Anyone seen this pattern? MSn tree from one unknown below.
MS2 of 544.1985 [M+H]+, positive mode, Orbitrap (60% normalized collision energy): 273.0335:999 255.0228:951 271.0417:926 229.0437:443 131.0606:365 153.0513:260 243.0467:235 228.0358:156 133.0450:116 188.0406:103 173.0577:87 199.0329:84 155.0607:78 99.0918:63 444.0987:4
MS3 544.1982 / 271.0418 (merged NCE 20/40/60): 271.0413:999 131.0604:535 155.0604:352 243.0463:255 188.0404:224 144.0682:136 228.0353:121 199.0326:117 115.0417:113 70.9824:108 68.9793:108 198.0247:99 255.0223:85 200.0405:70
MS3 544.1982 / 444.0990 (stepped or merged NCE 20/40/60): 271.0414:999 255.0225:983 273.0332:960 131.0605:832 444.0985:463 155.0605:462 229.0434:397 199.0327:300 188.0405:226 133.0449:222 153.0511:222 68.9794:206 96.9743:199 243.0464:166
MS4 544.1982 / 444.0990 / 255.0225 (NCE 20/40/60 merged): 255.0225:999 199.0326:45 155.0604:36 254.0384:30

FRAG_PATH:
C27H29F3N5O2S+, minus C5H12N2 gives C22H17F3N3O2S+, minus C9H10F3N gives C13H7N2O2S+
1. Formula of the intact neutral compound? C27H28F3N5O2S
2. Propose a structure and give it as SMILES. CC(Oc1cc(-n2cnc3ccc(CN4CCN(C)CC4)cc32)sc1C(N)=O)c1ccccc1C(F)(F)F
